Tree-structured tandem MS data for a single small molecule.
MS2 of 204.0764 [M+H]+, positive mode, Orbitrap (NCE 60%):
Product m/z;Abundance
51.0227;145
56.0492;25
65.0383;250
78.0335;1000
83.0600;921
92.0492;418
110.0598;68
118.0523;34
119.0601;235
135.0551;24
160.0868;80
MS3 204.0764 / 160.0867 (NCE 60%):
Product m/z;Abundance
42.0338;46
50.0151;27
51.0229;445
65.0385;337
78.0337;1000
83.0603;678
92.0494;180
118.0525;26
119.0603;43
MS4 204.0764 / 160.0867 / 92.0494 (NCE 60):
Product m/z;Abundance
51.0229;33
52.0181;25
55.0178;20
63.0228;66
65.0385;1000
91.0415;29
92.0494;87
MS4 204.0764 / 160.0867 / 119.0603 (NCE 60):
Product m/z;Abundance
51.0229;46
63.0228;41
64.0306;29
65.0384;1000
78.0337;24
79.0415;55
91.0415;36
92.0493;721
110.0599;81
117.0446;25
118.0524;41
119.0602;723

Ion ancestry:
C10H10N3O2+, minus CO2 gives C9H10N3+, minus C2H3N gives C7H7N2+
FORMULA: C10H9N3O2
SMILES: c1(C(=O)O)cc(-n2ccnc2C)ccn1
NAME: 4-(2-methyl-1H-imidazol-1-yl)pyridine-2-carboxylic acid
